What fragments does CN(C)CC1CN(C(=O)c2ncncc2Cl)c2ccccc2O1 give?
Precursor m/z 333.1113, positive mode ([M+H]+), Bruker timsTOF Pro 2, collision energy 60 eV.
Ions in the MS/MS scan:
Mass	Relative intensity	assignment
77.0391	8	C6H5+
84.0813	42	C5H10N+
85.9795	95
91.0552	14	C7H7+
93.0342	10	C6H5O+
103.0547	9	C8H7+
104.0496	8	C7H6N+
105.0345	4	C7H5O+
112.9909	88	C4H2ClN2+
117.0579	7	C8H7N+
118.0662	33	C8H8N+
119.0731	18	C8H9N+
120.0454	100	C7H6NO+
130.0661	8	C9H8N+
132.0452	13	C8H6NO+
146.0609	71	C9H8NO+
Collision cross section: 168.9
